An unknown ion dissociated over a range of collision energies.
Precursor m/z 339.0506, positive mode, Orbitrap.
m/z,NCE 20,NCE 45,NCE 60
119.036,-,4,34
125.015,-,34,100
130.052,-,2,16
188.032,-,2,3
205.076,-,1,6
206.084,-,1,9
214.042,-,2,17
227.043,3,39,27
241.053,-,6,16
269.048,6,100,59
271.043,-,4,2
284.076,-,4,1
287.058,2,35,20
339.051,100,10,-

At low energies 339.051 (C16H11ClF3N2O+) dominates the spectrum; 125.015 (C7H6Cl+) does so at high energies.
{"adduct": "[M+H]+", "formula": "C16H10ClF3N2O", "name": "1-[3-(4-chlorobenzyl)imidazo[1,5-a]pyridin-1-yl]-2,2,2-trifluoroethanone", "smiles": "O=C(c1nc(Cc2ccc(Cl)cc2)n2ccccc12)C(F)(F)F"}
